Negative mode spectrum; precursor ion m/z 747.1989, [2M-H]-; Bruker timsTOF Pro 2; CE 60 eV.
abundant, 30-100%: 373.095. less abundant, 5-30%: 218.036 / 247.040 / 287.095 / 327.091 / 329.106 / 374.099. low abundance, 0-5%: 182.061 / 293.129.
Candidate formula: C19H19ClN2O4
Suggested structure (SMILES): O=C(NC1(C(=O)O)CCCC1)c1ccc(=O)n(Cc2ccccc2Cl)c1
